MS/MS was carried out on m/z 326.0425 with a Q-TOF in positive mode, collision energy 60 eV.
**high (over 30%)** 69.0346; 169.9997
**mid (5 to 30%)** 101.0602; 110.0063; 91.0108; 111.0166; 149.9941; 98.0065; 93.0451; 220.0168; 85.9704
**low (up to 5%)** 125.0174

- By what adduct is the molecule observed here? [M+H]+
- Calc. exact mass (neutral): 325.0344
- Which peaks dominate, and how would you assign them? 101.0602 C5H9O2+, 69.0346 C4H5O+
- Any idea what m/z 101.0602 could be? C5H9O2+
- Loss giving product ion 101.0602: C5H2F3N3O2S
- Neutral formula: C10H10F3N3O4S
- Does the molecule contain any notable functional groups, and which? ester, amide, methoxy, trifluoromethyl
- Which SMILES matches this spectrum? COC(=O)C1CCC(C(=O)Nc2nnc(C(F)(F)F)s2)O1
